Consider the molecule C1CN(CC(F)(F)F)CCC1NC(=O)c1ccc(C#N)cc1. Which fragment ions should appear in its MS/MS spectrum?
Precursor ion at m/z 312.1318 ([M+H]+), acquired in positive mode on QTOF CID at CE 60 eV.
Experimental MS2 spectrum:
75.024 (6%)
76.019 (2%)
82.066 (6%) C5H8N+
83.011 (13%) C2H2F3+
92.032 (9%) C3H4F2N+
102.035 (100%)
110.022 (40%) C3H3F3N+
112.038 (14%) C3H5F3N+
120.045 (4%) C7H6NO+
124.038 (2%) C4H5F3N+
130.034 (53%) C5H4F2N2+
138.053 (17%) C5H7F3N+
166.084 (7%) C7H11F3N+
Ion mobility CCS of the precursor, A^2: 172.2
